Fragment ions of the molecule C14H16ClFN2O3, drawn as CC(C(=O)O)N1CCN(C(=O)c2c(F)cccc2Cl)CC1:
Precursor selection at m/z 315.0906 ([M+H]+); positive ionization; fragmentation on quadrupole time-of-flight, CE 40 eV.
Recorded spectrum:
128.9908 6
156.9860 100
226.0440 12
269.0853 3
